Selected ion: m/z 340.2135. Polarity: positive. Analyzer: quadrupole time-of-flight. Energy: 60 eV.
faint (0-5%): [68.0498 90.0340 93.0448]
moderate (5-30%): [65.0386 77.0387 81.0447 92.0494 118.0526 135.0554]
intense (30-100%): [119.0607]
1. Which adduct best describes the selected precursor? [M+H]+
2. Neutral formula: C19H25N5O
3. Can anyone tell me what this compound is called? 1-tert-butyl-5-cyclopropyl-N-methyl-N-{[1-(prop-2-yn-1-yl)-1H-pyrazol-4-yl]methyl}-1H-pyrazole-3-carboxamide
4. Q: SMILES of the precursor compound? C#CCn1cc(CN(C)C(=O)c2cc(C3CC3)n(C(C)(C)C)n2)cn1
